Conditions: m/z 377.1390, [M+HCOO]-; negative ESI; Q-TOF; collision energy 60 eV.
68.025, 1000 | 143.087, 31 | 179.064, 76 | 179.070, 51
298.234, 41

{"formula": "C17H21ClN4O", "fragments": "179.064 C11H12Cl-; 143.087 C11H11-; 68.025 C2H2N3-", "smiles": "O=C(CCn1cncn1)NCC1(c2cccc(Cl)c2)CCCC1"}
